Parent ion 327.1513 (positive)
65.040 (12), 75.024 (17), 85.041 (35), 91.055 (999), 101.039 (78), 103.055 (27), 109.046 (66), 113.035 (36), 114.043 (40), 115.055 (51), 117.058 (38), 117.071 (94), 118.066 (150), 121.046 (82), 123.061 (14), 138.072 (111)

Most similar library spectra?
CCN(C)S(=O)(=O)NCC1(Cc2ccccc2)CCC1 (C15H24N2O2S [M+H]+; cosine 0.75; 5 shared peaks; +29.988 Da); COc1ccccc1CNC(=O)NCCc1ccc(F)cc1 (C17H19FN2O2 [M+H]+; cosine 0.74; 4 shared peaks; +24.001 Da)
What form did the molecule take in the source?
[M+H]+
Provide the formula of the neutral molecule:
C19H19FN2O2
State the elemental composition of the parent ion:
C19H20FN2O2+
Please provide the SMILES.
O=C1NC(Cc2cccc(F)c2)C(=O)NC1CCc1ccccc1
MS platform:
Bruker timsTOF Pro 2
Collision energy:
60 eV
CCS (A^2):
170.4
